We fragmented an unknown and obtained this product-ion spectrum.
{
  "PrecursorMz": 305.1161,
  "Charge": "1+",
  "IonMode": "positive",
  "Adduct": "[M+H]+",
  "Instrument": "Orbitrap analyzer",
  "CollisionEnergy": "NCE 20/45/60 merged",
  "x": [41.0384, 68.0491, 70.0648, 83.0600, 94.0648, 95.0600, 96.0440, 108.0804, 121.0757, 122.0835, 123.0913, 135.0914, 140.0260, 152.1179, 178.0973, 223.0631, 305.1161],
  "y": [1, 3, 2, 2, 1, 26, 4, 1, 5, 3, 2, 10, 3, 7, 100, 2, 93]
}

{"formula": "C15H17ClN4O", "smiles": "Cc1cnn(CC2CN(C(=O)Nc3ccccc3Cl)C2)c1"}
